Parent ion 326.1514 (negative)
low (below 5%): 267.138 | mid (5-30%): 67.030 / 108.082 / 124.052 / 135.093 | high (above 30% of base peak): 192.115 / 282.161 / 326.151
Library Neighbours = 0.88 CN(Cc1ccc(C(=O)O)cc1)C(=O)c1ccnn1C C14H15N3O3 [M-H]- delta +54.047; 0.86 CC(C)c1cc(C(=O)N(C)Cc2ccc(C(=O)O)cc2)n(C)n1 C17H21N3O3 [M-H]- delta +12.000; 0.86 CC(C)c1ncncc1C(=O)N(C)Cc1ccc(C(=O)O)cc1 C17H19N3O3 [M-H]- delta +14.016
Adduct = [M-H]-
Neutral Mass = 327.1583
Formula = C18H21N3O3
Smiles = CN(Cc1ccc(C(=O)O)cc1)C(=O)c1ccnn1C1CCCC1
Name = 4-{[1-(1-cyclopentyl-1H-pyrazol-5-yl)-N-methylformamido]methyl}benzoic acid
Instrument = Bruker timsTOF Pro 2
Collision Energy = stepped 20/40/60 eV
Ccs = 188.4
